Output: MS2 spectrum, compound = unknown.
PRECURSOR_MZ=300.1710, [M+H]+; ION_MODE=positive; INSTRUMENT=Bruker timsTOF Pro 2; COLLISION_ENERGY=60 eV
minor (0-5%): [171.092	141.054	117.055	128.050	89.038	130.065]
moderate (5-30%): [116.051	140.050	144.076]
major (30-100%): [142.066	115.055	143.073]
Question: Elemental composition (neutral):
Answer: C17H21N3O2
Question: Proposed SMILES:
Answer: c1(CNCC2(C(N)=O)CCOCC2)ccc2ccccc2n1
Question: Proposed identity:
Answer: 4-({[(quinolin-2-yl)methyl]amino}methyl)oxane-4-carboxamide
